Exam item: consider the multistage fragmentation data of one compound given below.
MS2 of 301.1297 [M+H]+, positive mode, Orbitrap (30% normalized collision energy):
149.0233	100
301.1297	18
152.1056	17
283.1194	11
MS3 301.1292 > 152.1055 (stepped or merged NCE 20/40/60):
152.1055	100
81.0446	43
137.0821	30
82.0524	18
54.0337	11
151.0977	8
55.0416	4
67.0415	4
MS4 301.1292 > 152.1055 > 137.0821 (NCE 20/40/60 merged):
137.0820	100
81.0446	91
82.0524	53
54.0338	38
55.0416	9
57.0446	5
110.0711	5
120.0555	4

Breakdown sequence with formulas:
C15H17N4O3+ -(C8H5O3)-> C7H12N4+ -(CH3)-> C6H9N4+
What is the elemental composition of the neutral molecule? C15H16N4O3. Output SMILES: N(C)(C)c1nccc(CNC(=O)c2ccc3c(c2)OCO3)n1.
